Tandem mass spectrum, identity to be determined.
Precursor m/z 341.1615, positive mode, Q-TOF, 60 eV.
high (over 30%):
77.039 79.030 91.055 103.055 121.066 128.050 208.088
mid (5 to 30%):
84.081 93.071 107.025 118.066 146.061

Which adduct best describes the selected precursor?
[M+H]+
Mass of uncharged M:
340.1535
Determine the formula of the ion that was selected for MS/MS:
C18H21N4O3+
Give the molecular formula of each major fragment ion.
128.050 C9H6N+, 103.055 C8H7+, 91.055 C7H7+, 79.030 C4H3N2+, 77.039 C6H5+
The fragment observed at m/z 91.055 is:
C7H7+
The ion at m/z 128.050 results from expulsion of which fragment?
C9H15N3O3
Which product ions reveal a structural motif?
91.055 = benzyl/tropylium, 77.039 = phenyl
Predicted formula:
C18H20N4O3
Ring/double-bond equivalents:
11
Which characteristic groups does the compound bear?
carboxylic acid; amide; tertiary amine; benzene ring; pyrrolidine
Translate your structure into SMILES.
O=C(O)c1cnc(C(=O)Nc2ccc(CCN3CCCC3)cc2)cn1
Proper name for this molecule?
5-({4-[2-(pyrrolidin-1-yl)ethyl]phenyl}carbamoyl)pyrazine-2-carboxylic acid
